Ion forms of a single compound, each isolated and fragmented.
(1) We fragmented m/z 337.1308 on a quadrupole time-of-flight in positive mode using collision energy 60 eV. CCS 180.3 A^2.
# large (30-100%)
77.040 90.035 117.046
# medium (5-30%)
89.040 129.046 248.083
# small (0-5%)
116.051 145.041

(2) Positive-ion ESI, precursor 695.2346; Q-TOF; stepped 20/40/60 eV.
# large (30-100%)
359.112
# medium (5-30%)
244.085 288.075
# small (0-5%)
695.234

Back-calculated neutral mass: 336.1235 from 337.1308 as [M+H]+, 336.1227 from 695.2346 as [2M+Na]+.
Formula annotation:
C18H16N4O3
Label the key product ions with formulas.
from the [2M+Na]+ precursor, 359.112 C18H16N4NaO3+; 244.085 C14H11N3Na+
Can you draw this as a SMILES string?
c1ccccc1-n1nc(C(=O)N(C)CC(=O)O)nc1-c1ccccc1
Name:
2-[1-(1,5-diphenyl-1H-1,2,4-triazol-3-yl)-N-methylformamido]acetic acid
